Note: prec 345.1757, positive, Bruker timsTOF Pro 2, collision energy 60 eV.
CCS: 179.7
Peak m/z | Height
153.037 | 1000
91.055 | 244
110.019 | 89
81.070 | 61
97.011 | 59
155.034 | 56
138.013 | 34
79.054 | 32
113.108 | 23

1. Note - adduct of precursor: [M+H]+
2. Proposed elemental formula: C18H24N4OS
3. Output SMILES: CCc1cc(C(=O)N2CCCN(c3ccc(C)nn3)CC2)sc1C
